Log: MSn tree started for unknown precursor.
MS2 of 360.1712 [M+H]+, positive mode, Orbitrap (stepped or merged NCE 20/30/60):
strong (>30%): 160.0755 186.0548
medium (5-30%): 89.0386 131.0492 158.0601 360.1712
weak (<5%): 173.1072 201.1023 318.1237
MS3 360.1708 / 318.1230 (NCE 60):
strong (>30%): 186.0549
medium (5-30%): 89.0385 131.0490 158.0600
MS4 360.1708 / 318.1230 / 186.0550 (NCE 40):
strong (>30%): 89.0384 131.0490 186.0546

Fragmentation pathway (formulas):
C22H22N3O2+, minus C3H6 gives C19H16N3O2+, minus C8H8N2 gives C11H8NO2+
Molecular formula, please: C22H21N3O2
Structure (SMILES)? CC(C)n1ccc2c(NC(=O)c3cn(C)c(=O)c4ccccc34)cccc21
